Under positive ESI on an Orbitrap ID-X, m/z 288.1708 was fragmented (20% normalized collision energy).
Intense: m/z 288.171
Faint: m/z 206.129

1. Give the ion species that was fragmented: [M+H]+
2. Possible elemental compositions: C16H21N3O2 (+0.5 ppm), C13H25ClF3N (+2.7 ppm), C11H24F3N3S (-2.7 ppm), C13H22FN3O3 (-3.5 ppm); 8 CHNOPSFCl formulas within 5 ppm
3. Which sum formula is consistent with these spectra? C16H21N3O2
4. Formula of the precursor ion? C16H22N3O2+
5. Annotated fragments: 206.129 C11H16N3O+
6. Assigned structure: COc1ccc(-c2nnc3n2CCCCCC3)c(OC)c1
